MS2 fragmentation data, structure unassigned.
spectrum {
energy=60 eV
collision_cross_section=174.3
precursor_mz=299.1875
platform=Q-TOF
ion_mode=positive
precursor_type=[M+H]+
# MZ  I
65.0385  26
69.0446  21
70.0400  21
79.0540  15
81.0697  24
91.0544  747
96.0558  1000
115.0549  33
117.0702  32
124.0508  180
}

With [M+H]+ as the ion type, we get M = 299.1875 - 1.0073 = 298.1802.
Formula: C17H22N4O, +2.9 ppm, RDBE 9 (one of 16 candidates at 10 ppm).
Product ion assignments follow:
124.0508 C5H6N3O+, loss of C12H17N
117.0702 C9H9+, loss of C8H14N4O
115.0549 C9H7+, loss of C8H16N4O
96.0558 C4H6N3+, loss of C13H17NO
91.0544 C7H7+, loss of C10H16N4O; benzyl/tropylium
Product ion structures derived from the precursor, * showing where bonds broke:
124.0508 *C(=O)CCc1nnc[nH]1
96.0558 *CCc1nnc[nH]1
91.0544 *Cc1ccccc1
The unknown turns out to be N-(1-benzylcyclopentyl)-3-(4H-1,2,4-triazol-3-yl)propanamide; its formula is C17H22N4O and its SMILES is O=C(CCc1nnc[nH]1)NC1(Cc2ccccc2)CCCC1.
